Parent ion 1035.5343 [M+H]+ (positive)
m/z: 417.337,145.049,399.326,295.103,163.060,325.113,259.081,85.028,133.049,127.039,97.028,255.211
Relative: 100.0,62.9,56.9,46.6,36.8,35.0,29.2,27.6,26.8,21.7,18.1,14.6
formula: C50H82O22
precursor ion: C50H83O22+
class: Steroidal glycosides
np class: Terpenoids > Steroids > Spirostane steroids
smiles: CC1CCC2(OC1)OC1CC3C4CCC5CC(OC6OC(CO)C(OC7OC(COC8OCC(O)C(O)C8O)C(OC8OC(CO)C(O)C(O)C8O)C(O)C7O)C(O)C6O)CCC5(C)C4CCC3(C)C1C2C
reported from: Asparagus filicinus
instrument: Orbitrap ID-X
collision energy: 20% (normalized)
